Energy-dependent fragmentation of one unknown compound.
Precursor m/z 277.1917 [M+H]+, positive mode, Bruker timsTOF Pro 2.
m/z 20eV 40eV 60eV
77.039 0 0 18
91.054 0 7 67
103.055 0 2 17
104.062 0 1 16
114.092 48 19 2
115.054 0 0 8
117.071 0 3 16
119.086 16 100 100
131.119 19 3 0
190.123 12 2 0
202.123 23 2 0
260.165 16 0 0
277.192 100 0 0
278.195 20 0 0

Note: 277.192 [C16H25N2O2+] is the top peak at low CE, replaced by 119.086 [C9H11+] once the energy is high.
Formula: C16H24N2O2
Smiles: Cc1ccc(C)c(CC(=O)N2CCOC(C(C)N)C2)c1
